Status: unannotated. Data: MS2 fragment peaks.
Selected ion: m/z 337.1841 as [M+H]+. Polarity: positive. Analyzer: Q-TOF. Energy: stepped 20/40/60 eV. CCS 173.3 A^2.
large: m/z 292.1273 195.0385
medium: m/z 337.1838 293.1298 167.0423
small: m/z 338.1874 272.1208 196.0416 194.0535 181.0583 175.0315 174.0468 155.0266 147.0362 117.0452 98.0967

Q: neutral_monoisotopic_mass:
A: 336.1762
Q: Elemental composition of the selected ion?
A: C17H23F2N4O+
Q: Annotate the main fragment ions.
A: 292.1273 C15H16F2N3O+; 194.0535 C9H6F2N3+; 175.0315 C9H4FN2O+; 167.0423 C8H5F2N2+
Q: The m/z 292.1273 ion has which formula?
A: C15H16F2N3O+
Q: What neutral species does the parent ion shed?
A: C2H7N (dimethylamine or ethylamine) to 292.1273
Q: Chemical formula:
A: C17H22F2N4O
Q: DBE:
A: 8
Q: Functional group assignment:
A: amide; tertiary amine; benzene ring; piperidine; imidazole
Q: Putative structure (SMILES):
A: CN(C)CC1CCCCN1C(=O)c1cccc2[nH]c(C(F)F)nc12
